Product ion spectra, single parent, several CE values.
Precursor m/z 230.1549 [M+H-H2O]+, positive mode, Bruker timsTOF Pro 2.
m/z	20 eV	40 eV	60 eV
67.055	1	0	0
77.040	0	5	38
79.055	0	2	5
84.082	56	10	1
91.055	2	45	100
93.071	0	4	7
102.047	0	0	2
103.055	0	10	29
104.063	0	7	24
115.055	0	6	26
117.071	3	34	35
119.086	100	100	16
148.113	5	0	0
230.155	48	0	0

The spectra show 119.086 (C9H11+) as the strongest signal at low energy, with 91.055 (C7H7+) taking its place at high energy.
Q: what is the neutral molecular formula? C15H21NO2. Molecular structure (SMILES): CCc1ccccc1CC(=O)NCC(O)C1CC1.
